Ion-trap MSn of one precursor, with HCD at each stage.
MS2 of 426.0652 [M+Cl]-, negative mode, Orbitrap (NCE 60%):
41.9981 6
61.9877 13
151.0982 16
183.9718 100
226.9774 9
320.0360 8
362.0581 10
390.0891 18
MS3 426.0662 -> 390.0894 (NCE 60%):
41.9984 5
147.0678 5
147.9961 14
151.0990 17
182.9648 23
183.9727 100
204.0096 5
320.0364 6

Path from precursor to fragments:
C18H19Cl3N5O- -(ClH)-> C18H18Cl2N5O-
Question: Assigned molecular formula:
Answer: C18H19Cl2N5O
Question: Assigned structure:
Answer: CCn1cnnc1C1CCN(C(=O)c2cc3c(Cl)c(Cl)ccc3[nH]2)CC1
Question: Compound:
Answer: 4,5-dichloro-2-[4-(4-ethyl-4H-1,2,4-triazol-3-yl)piperidine-1-carbonyl]-1H-indole
